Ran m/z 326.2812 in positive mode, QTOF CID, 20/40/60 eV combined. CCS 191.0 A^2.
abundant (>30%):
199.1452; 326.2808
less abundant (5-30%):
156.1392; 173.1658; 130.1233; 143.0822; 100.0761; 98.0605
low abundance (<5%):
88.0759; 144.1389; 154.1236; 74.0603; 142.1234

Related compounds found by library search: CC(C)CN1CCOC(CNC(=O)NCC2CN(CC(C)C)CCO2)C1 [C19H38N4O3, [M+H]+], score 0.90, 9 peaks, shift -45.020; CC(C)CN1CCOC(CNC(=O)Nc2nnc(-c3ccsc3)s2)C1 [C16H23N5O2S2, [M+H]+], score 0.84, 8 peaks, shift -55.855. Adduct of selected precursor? [M+H]+. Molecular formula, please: C18H35N3O2. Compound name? 1-(2-cyclohexylethyl)-3-{[4-(2-methylpropyl)morpholin-2-yl]methyl}urea. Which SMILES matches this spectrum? CC(C)CN1CCOC(CNC(=O)NCCC2CCCCC2)C1.
